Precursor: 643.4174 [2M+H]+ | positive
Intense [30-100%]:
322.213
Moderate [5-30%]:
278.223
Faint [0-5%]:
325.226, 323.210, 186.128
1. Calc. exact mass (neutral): 321.2052
2. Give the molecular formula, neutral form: C17H27N3O3
3. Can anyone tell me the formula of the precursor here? C34H55N6O6+
4. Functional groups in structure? carboxylic acid, amide, pyrazole
5. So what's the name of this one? 1-{[1-(2-methylpropyl)-5-(propan-2-yl)-1H-pyrazol-4-yl]carbamoyl}cyclopentane-1-carboxylic acid
6. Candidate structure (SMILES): c1(C(C)C)c(NC(=O)C2(C(=O)O)CCCC2)cnn1CC(C)C
7. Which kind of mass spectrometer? Bruker timsTOF Pro 2
8. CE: 40 eV
9. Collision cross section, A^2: 257.4
